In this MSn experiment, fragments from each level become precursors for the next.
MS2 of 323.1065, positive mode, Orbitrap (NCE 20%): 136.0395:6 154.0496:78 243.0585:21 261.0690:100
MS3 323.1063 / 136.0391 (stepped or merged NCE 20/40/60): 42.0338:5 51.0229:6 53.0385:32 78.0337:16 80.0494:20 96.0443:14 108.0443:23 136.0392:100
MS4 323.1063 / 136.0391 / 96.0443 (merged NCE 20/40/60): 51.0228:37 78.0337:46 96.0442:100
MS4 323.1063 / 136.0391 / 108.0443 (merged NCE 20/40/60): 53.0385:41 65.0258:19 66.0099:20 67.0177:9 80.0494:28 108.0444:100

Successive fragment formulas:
C15H19N2O4S+, minus C8H13NO2S gives C7H6NO2+, minus C2O gives C5H6NO+
C15H19N2O4S+, minus C8H13NO2S gives C7H6NO2+, minus CO gives C6H6NO+
Adduct	[M+H]+
Formula	C15H18N2O4S
Smiles	Cn1cccc(C(=O)NCC(OCCO)c2cccs2)c1=O
